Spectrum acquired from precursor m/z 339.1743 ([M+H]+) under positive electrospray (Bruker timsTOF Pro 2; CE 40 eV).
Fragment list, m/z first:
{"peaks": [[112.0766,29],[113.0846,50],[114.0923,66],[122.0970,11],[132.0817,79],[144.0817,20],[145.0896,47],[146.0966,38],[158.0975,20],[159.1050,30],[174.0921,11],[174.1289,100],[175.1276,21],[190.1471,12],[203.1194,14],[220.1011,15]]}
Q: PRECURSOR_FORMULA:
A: C17H27N2O3S+
Q: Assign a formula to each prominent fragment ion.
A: 174.1289 C12H16N+, 132.0817 C9H10N+, 114.0923 C6H12NO+
Q: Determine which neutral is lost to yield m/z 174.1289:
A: C5H11NO3S
Q: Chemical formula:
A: C17H26N2O3S
Q: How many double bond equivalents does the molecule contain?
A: 6
Q: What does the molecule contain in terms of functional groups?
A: amide, aniline nitrogen, benzene ring
Q: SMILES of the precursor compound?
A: CCC1CN(C)c2ccccc2CN1C(=O)CS(=O)(=O)C(C)C
